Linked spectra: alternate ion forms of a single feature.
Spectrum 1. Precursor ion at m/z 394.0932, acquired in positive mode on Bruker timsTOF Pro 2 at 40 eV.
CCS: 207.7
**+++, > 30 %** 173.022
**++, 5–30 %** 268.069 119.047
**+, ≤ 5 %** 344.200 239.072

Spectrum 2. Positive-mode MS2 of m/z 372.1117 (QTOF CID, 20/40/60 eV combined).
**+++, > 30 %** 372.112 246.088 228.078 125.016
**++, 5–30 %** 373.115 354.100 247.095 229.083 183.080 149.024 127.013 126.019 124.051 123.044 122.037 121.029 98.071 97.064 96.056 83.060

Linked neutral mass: 371.1040 from 394.0932 as [M+Na]+; 371.1044 from 372.1117 as [M+H]+
Q: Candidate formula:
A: C19H18ClN3O3
Q: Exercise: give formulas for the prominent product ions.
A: from the [M+Na]+ precursor, 268.069 C12H11N3NaO3+, 173.022 C8H6NaO3+, 119.047 C6H8NaO+
Q: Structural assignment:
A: COc1cc(C(=O)Nc2ccn(C)n2)ccc1OCc1ccccc1Cl
Q: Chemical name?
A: 4-[(2-chlorophenyl)methoxy]-3-methoxy-N-(1-methyl-1H-pyrazol-3-yl)benzamide
